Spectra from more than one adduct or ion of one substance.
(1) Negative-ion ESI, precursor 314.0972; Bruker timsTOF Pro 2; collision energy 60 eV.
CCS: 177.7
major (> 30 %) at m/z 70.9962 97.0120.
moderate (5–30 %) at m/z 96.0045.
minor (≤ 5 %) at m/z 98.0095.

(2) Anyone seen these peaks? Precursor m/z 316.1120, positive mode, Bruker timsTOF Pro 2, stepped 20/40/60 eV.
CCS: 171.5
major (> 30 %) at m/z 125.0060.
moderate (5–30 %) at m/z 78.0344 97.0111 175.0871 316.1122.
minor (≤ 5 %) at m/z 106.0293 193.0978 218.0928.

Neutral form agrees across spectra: 315.1045 from 314.0972 as [M-H]-; 315.1047 from 316.1120 as [M+H]+.
Which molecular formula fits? C16H17N3O2S
What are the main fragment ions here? from the [M-H]- precursor, 97.0120 C5H5S-, 96.0045 C5H4S-
Putative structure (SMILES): Cc1ccsc1C(=O)NC1CCN(C(=O)c2ccccn2)C1
